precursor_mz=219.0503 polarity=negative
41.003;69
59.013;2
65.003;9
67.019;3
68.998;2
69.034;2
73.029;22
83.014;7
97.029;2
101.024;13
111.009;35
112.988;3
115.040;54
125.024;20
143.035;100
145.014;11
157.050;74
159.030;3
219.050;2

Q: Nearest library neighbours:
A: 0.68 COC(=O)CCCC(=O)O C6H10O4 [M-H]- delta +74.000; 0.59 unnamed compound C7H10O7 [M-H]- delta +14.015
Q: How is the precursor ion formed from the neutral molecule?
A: [M-H]-
Q: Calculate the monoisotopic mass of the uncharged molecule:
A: 220.0583
Q: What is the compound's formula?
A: C8H12O7
Q: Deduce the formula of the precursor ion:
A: C8H11O7-
Q: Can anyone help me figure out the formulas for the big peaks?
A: 157.050 C7H9O4-; 143.035 C6H7O4-; 41.003 C2HO-
Q: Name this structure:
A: dimethyl
Q: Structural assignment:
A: COC(=O)CC(O)(CC(=O)O)C(=O)OC
Q: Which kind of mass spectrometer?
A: Orbitrap ID-X
Q: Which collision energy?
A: NCE 15/20/60 merged
